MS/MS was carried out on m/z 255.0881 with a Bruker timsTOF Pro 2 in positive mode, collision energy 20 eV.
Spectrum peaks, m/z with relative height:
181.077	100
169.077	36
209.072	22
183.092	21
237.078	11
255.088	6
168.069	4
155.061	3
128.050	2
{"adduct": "[M+H]+", "neutral_losses": "H2O (water) to 237.078", "formula": "C13H10N4O2", "smiles": "Cc1c(C(=O)O)nnn1-c1cccc2cccnc12"}
